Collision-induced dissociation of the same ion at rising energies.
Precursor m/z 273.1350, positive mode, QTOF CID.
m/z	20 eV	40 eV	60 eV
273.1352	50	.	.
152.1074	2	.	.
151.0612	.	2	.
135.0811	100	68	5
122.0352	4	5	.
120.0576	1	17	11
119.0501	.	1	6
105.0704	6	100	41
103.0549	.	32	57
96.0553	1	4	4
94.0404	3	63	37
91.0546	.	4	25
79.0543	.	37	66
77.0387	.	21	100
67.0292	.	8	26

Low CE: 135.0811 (C9H11O+) most intense. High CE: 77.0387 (C6H5+) most intense.
1. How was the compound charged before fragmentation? [M+H]+
2. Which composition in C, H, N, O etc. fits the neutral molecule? C14H16N4O2
3. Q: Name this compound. 3-amino-N-[2-(2-methoxyphenyl)ethyl]pyrazine-2-carboxamide
4. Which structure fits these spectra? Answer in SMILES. COc1ccccc1CCNC(=O)c1nccnc1N
